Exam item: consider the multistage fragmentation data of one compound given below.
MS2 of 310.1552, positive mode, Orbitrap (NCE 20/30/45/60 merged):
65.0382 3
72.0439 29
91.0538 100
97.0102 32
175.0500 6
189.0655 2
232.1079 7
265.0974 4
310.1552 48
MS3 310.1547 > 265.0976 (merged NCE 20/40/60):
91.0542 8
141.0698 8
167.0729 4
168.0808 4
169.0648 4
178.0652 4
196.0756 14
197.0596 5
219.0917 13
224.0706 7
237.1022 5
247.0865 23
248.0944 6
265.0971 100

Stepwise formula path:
C18H20N3O2+ -(C2H7N)-> C16H13N2O2+
Q: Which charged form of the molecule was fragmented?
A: [M+H]+
Q: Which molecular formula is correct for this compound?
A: C18H19N3O2
Q: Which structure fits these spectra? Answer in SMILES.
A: CN(C)C(=O)c1cc(O)c2nc(C)n(Cc3ccccc3)c2c1
